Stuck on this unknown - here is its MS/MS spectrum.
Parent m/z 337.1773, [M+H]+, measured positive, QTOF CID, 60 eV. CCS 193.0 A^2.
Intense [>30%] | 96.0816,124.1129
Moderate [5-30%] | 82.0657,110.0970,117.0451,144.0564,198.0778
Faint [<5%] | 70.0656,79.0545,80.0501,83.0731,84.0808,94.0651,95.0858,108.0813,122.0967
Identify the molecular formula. C18H20N6O. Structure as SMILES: c1cnn(-c2ccc(-c3noc(C45CCCN(CCC4)C5)n3)cn2)c1. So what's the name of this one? 5-{3-[6-(1H-pyrazol-1-yl)pyridin-3-yl]-1,2,4-oxadiazol-5-yl}-1-azabicyclo[3.3.1]nonane.
